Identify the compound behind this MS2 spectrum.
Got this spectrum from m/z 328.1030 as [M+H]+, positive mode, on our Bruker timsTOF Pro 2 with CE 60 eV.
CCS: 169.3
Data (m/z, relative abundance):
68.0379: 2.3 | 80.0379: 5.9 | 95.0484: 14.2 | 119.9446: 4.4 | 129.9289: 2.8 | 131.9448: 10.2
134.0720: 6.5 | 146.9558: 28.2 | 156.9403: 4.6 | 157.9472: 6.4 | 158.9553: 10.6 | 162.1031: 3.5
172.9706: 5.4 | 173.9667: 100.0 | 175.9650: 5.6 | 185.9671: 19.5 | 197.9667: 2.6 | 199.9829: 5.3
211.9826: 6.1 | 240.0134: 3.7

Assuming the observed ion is [M+H]+, M is 328.1030 - 1.0073 = 327.0957 Da.
Allowing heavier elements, C14H22BrN3O fits at +3.4 ppm (RDBE 5).
Key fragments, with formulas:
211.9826 C7H7BrN3+, loss of C7H16O
199.9829 C6H7BrN3+, loss of C8H16O
185.9671 C5H5BrN3+, loss of C9H18O
173.9667 C4H5BrN3+, loss of C10H18O
158.9553 C4H4BrN2+, loss of C10H19NO
157.9472 C4H3BrN2+, loss of C10H20NO
134.0720 C7H8N3+, loss of C7H15BrO
95.0484 C6H7O+, loss of C8H16BrN3
80.0379 C4H4N2+, loss of C10H19BrNO
These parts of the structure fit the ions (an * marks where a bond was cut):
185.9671 *CN(*)c1ncncc1Br
173.9667 *N(*)c1ncncc1Br
158.9553 *c1ncncc1Br
157.9472 *c1ncncc1Br
These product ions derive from CC(C)(C)C1CCC(CO)N(c2ncncc2Br)C1, molecular formula C14H22BrN3O.
